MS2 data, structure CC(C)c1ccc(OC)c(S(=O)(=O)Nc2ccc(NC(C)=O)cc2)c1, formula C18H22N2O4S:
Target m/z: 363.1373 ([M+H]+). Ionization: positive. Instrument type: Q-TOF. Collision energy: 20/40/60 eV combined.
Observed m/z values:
Mass,int
80.0496,0.147
95.0606,0.091
107.0606,0.355
108.0685,1.000
123.0556,0.121
149.0716,0.322
150.0794,0.995
165.0666,0.199
Collision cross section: 189.5
